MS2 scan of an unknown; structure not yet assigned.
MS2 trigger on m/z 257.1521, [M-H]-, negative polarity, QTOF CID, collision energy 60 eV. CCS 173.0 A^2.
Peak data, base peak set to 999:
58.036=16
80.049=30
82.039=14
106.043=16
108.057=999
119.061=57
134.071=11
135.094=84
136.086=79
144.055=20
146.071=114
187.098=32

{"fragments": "146.071 C8H8N3-; 135.094 C8H11N2-; 108.057 C5H6N3-", "formula": "C13H18N6", "groups": "aniline nitrogen, pyrimidine", "smiles": "n1cnc(N2CC(c3n[nH]c(C)n3)C2)cc1C(C)C", "name": "4-[3-(5-methyl-1H-1,2,4-triazol-3-yl)azetidin-1-yl]-6-(propan-2-yl)pyrimidine"}
